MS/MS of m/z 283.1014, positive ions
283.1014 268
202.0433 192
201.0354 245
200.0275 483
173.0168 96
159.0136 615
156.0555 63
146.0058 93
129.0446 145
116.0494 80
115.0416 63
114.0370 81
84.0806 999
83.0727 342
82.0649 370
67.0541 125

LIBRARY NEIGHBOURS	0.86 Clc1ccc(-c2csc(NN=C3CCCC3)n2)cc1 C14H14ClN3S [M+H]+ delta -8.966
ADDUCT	[M+H]+
CANDIDATE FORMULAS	C15H14N4S (+0.7 ppm), C10H17F2N2O3P (-1.3 ppm), C11H19FO5S (+1.4 ppm), C13H16FN2O2P (+2.8 ppm), C12H21ClFO2P (-3.7 ppm); 16 CHNOPSFCl formulas within 5 ppm
FORMULA	C15H14N4S
SMILES	N#Cc1ccc(-c2csc(NN=C3CCCC3)n2)cc1
NAME	Remodelin
INSTRUMENT	Orbitrap ID-X, MSn scans merged into one pseudo-MS2
COLLISION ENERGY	NCE 20/30/40/60 merged
